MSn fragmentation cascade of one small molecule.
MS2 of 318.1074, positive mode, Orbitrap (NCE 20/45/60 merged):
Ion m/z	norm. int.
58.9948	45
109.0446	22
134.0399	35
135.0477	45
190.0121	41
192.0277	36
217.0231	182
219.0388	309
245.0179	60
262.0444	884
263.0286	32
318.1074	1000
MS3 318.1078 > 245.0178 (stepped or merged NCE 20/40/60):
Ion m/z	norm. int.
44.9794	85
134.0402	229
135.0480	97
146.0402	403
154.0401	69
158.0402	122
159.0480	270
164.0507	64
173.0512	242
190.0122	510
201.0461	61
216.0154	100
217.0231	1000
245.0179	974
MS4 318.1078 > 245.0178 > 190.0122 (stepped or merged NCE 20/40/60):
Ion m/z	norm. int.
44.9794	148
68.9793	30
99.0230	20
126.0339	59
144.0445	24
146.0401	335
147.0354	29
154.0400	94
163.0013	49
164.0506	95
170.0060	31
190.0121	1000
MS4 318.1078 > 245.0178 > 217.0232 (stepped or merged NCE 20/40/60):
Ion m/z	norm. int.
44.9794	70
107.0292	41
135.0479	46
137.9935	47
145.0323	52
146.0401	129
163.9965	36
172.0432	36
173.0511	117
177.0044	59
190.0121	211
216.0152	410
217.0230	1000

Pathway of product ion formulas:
C16H17FN3OS+ -(C4H11N)-> C12H6FN2OS+ -(C2HNO)-> C10H5FNS+
C16H17FN3OS+ -(C4H11N)-> C12H6FN2OS+ -(CO)-> C11H6FN2S+
Question: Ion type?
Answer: [M+H]+
Question: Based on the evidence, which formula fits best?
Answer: C16H16FN3OS
Question: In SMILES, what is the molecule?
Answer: CC(C)(C)NC(=O)c1csc2nc(-c3ccc(F)cc3)cn12
